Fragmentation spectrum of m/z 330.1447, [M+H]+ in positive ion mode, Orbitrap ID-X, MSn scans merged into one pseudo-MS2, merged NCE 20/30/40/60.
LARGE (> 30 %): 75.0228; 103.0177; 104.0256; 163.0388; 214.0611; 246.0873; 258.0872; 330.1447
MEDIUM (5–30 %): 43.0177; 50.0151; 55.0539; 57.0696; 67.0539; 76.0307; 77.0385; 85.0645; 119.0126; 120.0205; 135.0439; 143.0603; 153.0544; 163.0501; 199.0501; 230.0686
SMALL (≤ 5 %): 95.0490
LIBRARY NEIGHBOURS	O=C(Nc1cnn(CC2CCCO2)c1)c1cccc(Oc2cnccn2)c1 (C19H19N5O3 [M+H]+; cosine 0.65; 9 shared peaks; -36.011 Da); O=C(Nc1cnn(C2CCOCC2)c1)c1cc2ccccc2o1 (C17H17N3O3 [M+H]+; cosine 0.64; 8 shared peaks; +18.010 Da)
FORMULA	C17H19N3O4
FRAGMENTS	246.0873 C12H12N3O3+, 214.0611 C11H8N3O2+, 163.0388 C9H7O3+
RDBE	10
SMILES	COC(=O)c1ccc(C(=O)Nc2cnn(C3CCOCC3)c2)cc1
